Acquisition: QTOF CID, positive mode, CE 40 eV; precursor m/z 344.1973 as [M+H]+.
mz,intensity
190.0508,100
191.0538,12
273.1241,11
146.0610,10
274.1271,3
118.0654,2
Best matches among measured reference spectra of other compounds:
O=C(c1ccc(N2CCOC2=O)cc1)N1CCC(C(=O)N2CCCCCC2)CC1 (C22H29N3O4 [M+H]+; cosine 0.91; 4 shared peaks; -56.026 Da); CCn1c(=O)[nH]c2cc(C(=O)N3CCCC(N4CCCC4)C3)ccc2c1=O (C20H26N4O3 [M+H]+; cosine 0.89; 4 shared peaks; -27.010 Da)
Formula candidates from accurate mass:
C19H25N3O3 (+1.3 ppm), C11H29N5O5S (+3.2 ppm), C17H22FN7 (-6.0 ppm), C13H30ClN3O5 (+7.6 ppm), C16H29N3O3S (-8.6 ppm); 38 CHNOPSFCl formulas within 10 ppm
Anyone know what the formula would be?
C19H25N3O3
MS2 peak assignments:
273.1241 C15H17N2O3+; 190.0508 C10H8NO3+; 146.0610 C9H8NO+
Best-matching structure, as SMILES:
c1cc(N2CCOC2=O)ccc1C(=O)N1CCCC(N2CCCC2)C1
